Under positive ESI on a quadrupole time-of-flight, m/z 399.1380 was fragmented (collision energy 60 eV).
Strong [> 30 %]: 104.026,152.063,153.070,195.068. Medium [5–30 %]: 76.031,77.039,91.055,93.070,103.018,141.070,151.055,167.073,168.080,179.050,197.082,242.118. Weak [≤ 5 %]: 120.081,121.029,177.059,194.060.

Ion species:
[M+H]+
What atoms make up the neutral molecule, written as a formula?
C21H22N2O4S
Please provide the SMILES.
C1C2CC3CN(S(=O)(=O)c4ccc(C(=O)Nc5ccccc5)cc4)C(C2O)C13
